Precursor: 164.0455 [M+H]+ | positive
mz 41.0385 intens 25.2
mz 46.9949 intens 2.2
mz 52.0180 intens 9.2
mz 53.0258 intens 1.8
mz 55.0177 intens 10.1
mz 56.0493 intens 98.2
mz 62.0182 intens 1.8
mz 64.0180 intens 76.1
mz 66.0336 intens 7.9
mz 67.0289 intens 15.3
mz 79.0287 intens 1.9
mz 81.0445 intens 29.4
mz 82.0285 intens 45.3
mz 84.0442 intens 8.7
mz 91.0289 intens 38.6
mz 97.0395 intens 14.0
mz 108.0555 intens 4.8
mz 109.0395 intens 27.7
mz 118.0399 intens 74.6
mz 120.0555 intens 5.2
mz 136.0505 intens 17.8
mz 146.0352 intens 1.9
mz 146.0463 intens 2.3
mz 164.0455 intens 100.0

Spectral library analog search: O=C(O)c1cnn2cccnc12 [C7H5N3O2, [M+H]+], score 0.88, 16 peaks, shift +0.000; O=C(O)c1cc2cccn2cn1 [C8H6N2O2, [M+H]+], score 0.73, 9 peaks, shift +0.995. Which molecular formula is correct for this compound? C7H5N3O2. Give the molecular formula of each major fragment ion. 136.0505 C6H6N3O+, 120.0555 C6H6N3+, 118.0399 C6H4N3+. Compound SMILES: O=C(O)c1cn2cccnc2n1. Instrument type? Orbitrap ID-X. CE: 60% (normalized).
